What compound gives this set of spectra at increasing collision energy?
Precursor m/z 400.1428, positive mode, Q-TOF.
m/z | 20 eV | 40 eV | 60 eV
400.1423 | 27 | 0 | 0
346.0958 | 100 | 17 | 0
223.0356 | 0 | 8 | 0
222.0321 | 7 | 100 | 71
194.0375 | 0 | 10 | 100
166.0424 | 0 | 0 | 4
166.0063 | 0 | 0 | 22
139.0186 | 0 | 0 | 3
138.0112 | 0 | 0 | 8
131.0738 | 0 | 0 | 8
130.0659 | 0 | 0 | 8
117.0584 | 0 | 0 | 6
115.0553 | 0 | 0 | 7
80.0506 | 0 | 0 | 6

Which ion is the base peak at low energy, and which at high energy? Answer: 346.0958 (C17H17ClN3O3+) and 194.0375 (C10H9ClNO+), respectively.
Adduct: [M+H]+
Fragments: 346.0958 C17H17ClN3O3+, 222.0321 C11H9ClNO2+, 194.0375 C10H9ClNO+, 166.0063 C8H5ClNO+
Formula: C21H22ClN3O3
Name: 2-chloro-N-{[2-(cyclopropylmethoxy)pyridin-4-yl]methyl}-5-(2-oxopyrrolidin-1-yl)benzamide
Smiles: O=C(NCc1ccnc(OCC2CC2)c1)c1cc(N2CCCC2=O)ccc1Cl
